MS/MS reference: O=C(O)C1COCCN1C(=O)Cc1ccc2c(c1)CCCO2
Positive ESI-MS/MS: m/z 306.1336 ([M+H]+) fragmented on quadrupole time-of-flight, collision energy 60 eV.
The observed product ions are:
Intense [over 30%]: m/z 147.0810 91.0547 119.0499 86.0604
Moderate [5 to 30%]: m/z 117.0709 119.0865 103.0553 77.0386
Faint [up to 5%]: m/z 128.0632 65.0380 104.0628 79.0548
